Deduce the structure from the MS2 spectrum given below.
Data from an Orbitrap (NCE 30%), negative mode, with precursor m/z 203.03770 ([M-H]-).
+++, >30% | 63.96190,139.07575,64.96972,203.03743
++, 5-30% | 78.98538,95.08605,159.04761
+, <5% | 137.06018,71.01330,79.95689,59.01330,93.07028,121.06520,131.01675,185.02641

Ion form [M-H]-; neutral M computed as 203.03770 + 1.0073 = 204.0450.
Got 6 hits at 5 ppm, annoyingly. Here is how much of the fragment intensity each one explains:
C8H12O4S -3.2 ppm, 100%
C9H13FS2 +3.5 ppm, 3%
C6H6F2N4O2 -4.4 ppm, 2%
The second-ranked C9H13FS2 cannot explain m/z 63.96190, whereas C8H12O4S assigns it as O2S-.
C8H12O4S was retained as the molecular formula: -3.2 ppm, RDBE 3, best fragment agreement.
Given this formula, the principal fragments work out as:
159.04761 C7H11O2S-, loss of carbon dioxide (CO2)
139.07575 C8H11O2-, loss of sulfur dioxide (O2S)
137.06018 C8H9O2-, loss of H2O2S
95.08605 C7H11-, loss of CO4S
78.98538 CH3O2S-, loss of C7H8O2
64.96972 HO2S-, loss of C8H10O2
63.96190 O2S-, loss of C8H11O2
It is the C8H12O4S compound drawn as O=C(O)C1CC12CCS(=O)(=O)CC2.
